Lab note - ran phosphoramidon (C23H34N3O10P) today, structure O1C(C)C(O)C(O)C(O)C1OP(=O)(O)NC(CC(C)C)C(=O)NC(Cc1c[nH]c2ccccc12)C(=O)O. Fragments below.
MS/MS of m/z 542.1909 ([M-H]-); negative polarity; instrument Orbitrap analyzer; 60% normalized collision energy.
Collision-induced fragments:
| m/z | rel. int. | ion |
|---|---|---|
| 78.9586 | 100 | O3P- |
| 95.9852 | 7 | H3NO3P- |
| 192.0424 | 5 | C6H11NO4P- |
| 96.9692 | 4 | H2O4P- |
| 116.0501 | 3 | C8H6N- |
| 164.0478 | 2 | C5H11NO3P- |
